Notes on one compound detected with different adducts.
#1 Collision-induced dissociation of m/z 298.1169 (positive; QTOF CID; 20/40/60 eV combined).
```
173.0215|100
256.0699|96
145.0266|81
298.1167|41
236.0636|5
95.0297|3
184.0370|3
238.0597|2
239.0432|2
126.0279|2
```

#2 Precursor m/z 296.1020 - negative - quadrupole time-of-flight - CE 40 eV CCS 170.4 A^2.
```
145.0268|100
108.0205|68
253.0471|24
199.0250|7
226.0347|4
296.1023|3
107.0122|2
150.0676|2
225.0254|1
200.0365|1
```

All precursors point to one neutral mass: 297.1096 from 298.1169 as [M+H]+, 297.1093 from 296.1020 as [M-H]-.
Formula	C14H14F3N3O
Fragments	from the [M-H]- precursor, 253.0471 C11H6F3N3O-, 145.0268 C7H4F3-, 108.0205 C4H2N3O-
Smiles	CC(C)n1cc(NC(=O)c2cccc(C(F)(F)F)c2)cn1
Name	N-[1-(propan-2-yl)-1H-pyrazol-4-yl]-3-(trifluoromethyl)benzamide
